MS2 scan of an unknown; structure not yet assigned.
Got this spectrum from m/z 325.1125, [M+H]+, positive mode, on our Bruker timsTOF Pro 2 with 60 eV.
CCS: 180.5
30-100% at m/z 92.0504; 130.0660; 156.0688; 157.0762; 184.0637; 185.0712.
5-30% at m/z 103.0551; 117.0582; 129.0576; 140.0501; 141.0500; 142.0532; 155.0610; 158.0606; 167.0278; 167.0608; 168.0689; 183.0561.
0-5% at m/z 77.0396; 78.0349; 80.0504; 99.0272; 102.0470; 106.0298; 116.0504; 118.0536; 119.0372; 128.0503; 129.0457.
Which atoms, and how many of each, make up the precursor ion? C17H17N4OS+. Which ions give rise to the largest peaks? 185.0712 C11H9N2O+, 184.0637 C11H8N2O+, 157.0762 C10H9N2+, 156.0688 C10H8N2+, 92.0504 C6H6N+. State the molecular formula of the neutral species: C17H16N4OS. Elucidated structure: O=C(Nc1nc2c(s1)CCC2)c1cccn1Cc1ccncc1.
